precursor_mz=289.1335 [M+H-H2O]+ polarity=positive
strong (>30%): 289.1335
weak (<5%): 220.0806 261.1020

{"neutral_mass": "306.1368", "formula": "C19H18N2O2", "smiles": "c1cccc2c1C(=O)C1=C(Nc3ccccc3N)CCCC1O2", "instrument": "Orbitrap ID-X", "collision_energy": "NCE 20%"}
